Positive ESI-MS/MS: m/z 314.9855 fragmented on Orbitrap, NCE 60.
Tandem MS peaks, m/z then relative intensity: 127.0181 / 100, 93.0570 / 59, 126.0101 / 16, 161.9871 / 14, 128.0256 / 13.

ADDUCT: [M+H]+
FORMULA: C13H9Cl3N2O
NAME: Triclocarban
SMILES: O=C(Nc1ccc(Cl)cc1)Nc1ccc(Cl)c(Cl)c1
